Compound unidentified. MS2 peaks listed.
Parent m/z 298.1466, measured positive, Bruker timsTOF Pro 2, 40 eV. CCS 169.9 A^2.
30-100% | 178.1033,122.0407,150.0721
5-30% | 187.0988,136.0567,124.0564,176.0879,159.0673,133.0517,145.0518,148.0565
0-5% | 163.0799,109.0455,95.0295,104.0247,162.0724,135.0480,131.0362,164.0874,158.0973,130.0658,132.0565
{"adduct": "[M+H]+", "formula": "C16H16FN5", "smiles": "N#Cc1cnc(NC2CCCN(c3ccccc3F)C2)cn1"}
